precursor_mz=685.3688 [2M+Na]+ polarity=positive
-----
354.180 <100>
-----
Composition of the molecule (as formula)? C18H25N3O3
Any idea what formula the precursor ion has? C36H50N6NaO6+
Assign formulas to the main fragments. 354.180 C18H25N3NaO3+
In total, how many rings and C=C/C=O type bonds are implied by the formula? 8
Instrument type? Bruker timsTOF Pro 2
Energy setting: 20 eV
CCS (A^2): 275.5
